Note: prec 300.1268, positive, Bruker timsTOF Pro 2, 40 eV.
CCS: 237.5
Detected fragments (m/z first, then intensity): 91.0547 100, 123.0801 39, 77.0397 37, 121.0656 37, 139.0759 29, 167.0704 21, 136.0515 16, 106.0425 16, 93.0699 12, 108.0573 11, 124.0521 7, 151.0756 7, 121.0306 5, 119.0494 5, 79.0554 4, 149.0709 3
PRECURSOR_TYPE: [M+H]+. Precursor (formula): C14H22NO4S+. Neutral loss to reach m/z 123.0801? C6H11NO3S. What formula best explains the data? C14H21NO4S. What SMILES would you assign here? COc1cc(S(=O)(=O)NC2CCCC2)c(OC)cc1C.
